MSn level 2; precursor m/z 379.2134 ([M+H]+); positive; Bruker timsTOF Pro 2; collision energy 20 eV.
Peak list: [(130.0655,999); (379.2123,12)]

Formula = C22H26N4O2
Smiles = CCNC(=O)c1cccc(NC(=O)CN(CC)Cc2ccc3[nH]ccc3c2)c1
